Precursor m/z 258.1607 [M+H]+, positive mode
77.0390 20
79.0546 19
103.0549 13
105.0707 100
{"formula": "C15H19N3O", "smiles": "Cc1ccc(CC(=O)NCCCn2ccnc2)cc1", "name": "N-[3-(1H-imidazol-1-yl)propyl]-2-(4-methylphenyl)acetamide", "instrument": "Bruker timsTOF Pro 2", "collision_energy": "60 eV", "ccs": "161.3"}
